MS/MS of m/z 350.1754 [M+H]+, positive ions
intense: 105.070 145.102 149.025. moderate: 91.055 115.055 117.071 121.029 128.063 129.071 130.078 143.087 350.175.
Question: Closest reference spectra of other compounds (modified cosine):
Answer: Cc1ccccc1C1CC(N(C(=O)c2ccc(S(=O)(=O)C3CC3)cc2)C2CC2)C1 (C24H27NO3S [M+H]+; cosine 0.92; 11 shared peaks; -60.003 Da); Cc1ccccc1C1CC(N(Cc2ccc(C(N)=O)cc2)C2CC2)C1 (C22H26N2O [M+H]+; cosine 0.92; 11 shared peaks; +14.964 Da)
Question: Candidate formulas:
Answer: C22H23NO3 (+0.9 ppm), C15H23N7OS (-1.0 ppm), C9H26Cl2FN9 (+2.6 ppm), C17H32ClNS2 (+4.7 ppm); 46 CHNOPSFCl formulas within 10 ppm
Question: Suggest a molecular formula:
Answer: C22H23NO3
Question: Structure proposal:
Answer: c1(C(=O)O)ccc(C(=O)N(C2CC2)C2CC(c3ccccc3C)C2)cc1
Question: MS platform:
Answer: Bruker timsTOF Pro 2
Question: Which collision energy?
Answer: 20/40/60 eV combined
Question: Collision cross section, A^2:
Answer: 192.4
